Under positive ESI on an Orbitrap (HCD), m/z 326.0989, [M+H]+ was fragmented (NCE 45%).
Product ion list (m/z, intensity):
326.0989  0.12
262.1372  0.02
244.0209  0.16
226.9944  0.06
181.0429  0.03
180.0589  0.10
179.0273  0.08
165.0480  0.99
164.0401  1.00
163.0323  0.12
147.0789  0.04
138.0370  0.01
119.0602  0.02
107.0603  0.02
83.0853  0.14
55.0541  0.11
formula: C14H19N3O2S2
precursor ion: C14H20N3O2S2+
groups: sulfonamide, thiophene, pyrazole
name: N-CYCLOHEXYL-4-(1-METHYL-1H-PYRAZOL-5-YL)THIOPHENE-2-SULFONAMIDE
smiles: Cn1nccc1-c1csc(S(=O)(=O)NC2CCCCC2)c1
